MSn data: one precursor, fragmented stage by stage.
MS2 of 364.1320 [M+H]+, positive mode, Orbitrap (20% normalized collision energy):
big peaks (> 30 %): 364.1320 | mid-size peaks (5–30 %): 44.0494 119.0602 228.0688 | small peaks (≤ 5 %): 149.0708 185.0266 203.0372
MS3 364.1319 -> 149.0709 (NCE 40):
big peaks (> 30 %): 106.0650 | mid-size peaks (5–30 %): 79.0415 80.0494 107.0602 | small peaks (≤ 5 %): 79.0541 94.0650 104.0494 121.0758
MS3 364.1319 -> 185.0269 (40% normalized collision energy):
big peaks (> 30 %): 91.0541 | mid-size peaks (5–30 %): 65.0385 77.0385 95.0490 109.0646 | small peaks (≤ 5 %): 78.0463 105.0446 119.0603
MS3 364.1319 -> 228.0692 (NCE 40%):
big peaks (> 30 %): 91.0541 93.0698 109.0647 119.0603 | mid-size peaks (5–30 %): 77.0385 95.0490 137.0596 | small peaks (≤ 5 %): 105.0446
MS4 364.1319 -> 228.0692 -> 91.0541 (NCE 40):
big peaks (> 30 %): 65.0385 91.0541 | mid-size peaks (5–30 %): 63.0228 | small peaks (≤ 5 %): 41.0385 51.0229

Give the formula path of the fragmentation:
C17H22N3O4S+ -(C9H13NO3S)-> C8H9N2O+
C17H22N3O4S+ -(C9H13N3O)-> C8H9O3S+
C17H22N3O4S+ -(C7H8N2O)-> C10H14NO3S+ -(C3H7NO3S)-> C7H7+
Question: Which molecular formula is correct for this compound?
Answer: C17H21N3O4S
Question: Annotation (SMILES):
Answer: COc1ccc(C)cc1S(=O)(=O)N(C)CC(=O)NCc1ccncc1
